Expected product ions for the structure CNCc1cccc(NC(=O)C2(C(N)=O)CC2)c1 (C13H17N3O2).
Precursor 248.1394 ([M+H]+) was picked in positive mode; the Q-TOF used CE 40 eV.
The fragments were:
BEGIN PEAKS
mz:132.045 ab:1000
mz:144.082 ab:118
mz:200.071 ab:88
mz:182.060 ab:86
mz:106.065 ab:64
mz:172.076 ab:61
mz:104.050 ab:61
mz:77.039 ab:44
END PEAKS
